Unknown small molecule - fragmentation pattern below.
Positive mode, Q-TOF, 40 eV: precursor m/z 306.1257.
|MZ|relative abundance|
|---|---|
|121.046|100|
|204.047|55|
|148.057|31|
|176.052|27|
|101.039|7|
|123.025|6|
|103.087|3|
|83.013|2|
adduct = [M+H]+
formula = C15H16FN3O3
name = 2-{N-ethyl-2-[2-(4-fluorophenyl)-1,3-oxazol-4-yl]acetamido}acetamide
smiles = n1c(CC(=O)N(CC)CC(N)=O)coc1-c1ccc(F)cc1
